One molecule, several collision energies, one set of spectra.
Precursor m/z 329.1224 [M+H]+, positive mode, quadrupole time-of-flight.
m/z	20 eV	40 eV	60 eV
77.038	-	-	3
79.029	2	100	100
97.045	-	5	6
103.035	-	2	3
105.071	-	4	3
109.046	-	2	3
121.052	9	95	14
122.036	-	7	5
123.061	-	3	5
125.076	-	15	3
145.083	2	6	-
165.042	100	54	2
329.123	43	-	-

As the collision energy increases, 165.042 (C6H5N4O2+) gives way to 79.029 (C4H3N2+) as the dominant ion.
FRAGMENTS: 165.042 C6H5N4O2+, 125.076 C8H10F+, 79.029 C4H3N2+
FORMULA: C14H15F3N4O2
SMILES: O=c1onc(-c2ncccn2)n1CC1CCC(C(F)(F)F)CC1
